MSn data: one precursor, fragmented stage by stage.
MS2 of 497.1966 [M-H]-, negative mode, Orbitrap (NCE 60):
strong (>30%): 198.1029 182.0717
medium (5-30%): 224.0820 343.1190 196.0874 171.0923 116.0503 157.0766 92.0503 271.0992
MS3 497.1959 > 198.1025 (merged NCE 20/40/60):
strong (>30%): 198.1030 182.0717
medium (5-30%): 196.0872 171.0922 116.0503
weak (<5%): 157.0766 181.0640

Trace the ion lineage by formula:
C32H25N4O2- -(C20H13NO2)-> C12H12N3-
1. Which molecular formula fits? C32H26N4O2
2. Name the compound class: Benzene and substituted derivatives / Anilides
3. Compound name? Conivaptan
4. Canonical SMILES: Cc1nc2c([nH]1)CCN(C(=O)c1ccc(NC(=O)c3ccccc3-c3ccccc3)cc1)c1ccccc1-2
